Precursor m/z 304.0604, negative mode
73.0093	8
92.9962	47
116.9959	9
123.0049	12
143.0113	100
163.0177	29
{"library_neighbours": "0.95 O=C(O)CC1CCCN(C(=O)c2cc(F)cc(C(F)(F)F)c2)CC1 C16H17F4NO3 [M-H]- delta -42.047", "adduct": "[M-H]-", "formula": "C13H11F4NO3", "smiles": "O=C(O)C1CCN(C(=O)c2cc(F)cc(C(F)(F)F)c2)C1", "instrument": "Bruker timsTOF Pro 2", "collision_energy": "60 eV", "ccs": "165.2"}
